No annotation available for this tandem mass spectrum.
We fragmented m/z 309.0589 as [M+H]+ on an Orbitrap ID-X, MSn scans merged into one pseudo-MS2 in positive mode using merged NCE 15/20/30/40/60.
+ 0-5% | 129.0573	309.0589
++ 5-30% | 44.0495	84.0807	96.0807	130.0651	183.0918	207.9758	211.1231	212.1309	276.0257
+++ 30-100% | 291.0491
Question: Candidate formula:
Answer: C14H17BrN2O
Question: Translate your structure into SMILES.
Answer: CN1CCCC1C(O)c1c[nH]c2ccc(Br)cc12
